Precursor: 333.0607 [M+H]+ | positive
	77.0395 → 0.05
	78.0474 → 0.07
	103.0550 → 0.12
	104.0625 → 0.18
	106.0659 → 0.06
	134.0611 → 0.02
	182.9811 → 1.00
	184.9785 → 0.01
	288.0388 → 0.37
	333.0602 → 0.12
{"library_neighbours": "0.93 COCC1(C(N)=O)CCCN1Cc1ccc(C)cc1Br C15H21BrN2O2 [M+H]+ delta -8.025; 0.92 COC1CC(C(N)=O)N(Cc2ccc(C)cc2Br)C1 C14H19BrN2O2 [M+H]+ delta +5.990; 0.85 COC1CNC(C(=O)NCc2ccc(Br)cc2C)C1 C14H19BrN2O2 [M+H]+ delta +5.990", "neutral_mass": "332.0524", "formula": "C16H17BrN2O", "diagnostic_ions": "77.0395 = phenyl", "smiles": "Cc1cccc(CNC(C(N)=O)c2ccccc2)c1Br", "instrument": "Bruker timsTOF Pro 2", "collision_energy": "20/40/60 eV combined", "ccs": "164.8"}
